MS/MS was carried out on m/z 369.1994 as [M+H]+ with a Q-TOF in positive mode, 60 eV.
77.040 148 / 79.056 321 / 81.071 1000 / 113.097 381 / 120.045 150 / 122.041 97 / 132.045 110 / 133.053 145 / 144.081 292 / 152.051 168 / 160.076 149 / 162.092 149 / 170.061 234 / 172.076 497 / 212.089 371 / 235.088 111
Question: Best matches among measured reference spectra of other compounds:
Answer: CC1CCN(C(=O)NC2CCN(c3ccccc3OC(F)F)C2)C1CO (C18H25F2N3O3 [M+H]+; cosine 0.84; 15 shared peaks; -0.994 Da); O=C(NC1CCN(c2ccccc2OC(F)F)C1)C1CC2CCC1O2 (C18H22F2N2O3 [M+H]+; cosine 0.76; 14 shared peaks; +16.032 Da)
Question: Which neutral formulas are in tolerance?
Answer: C19H26F2N2O3 (+2.6 ppm), C21H33ClOS (-5.3 ppm), C16H30F2N2O3S (-6.5 ppm), C12H23F3N8O2 (+6.8 ppm); 53 CHNOPSFCl formulas within 10 ppm
Question: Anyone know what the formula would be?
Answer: C19H26F2N2O3
Question: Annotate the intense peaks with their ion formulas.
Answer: 212.089 C11H12F2NO+, 113.097 C7H13O+, 81.071 C6H9+
Question: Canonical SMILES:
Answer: COC1(C(=O)NC2CCN(c3ccccc3OC(F)F)C2)CCCCC1
Question: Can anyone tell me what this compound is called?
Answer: N-{1-[2-(difluoromethoxy)phenyl]pyrrolidin-3-yl}-1-methoxycyclohexane-1-carboxamide
